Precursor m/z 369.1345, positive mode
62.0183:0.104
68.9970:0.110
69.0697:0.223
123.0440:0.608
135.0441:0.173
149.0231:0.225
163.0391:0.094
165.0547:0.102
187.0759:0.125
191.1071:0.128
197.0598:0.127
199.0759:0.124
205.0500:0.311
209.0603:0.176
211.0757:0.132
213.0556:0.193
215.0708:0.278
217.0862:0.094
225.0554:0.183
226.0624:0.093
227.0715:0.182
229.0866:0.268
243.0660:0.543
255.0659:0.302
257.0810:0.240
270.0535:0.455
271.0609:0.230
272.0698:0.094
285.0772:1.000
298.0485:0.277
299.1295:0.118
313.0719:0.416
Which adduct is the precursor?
[M+H]+
Which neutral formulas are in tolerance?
C15H26Cl2N2O4 (+0.7 ppm), C17H19F3N4S (-2.8 ppm), C21H20O6 (+3.4 ppm); 52 CHNOPSFCl formulas within 5 ppm
What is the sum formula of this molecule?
C21H20O6
Top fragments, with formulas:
285.0772 C16H13O5+, 270.0535 C15H10O5+, 243.0660 C14H11O4+
What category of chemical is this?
Hydroxyisoflavonoids
Which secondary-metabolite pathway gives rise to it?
Shikimates and Phenylpropanoids > Coumarins
Structure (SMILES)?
COc1c(CC=C(C)C)c(O)cc2oc(=O)c(-c3ccc(O)cc3O)cc12
Identity:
Glycycoumarin
MS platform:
Orbitrap ID-X
Energy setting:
NCE 45
